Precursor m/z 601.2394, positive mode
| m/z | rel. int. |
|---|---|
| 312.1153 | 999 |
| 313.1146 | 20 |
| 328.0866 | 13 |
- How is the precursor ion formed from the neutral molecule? [2M+Na]+
- Identify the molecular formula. C15H19N3OS
- Which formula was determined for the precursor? C30H38N6NaO2S2+
- Formula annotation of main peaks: 312.1153 C15H19N3NaOS+
- Instrument: Bruker timsTOF Pro 2
- Collision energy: 40 eV
- Collision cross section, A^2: 241.3
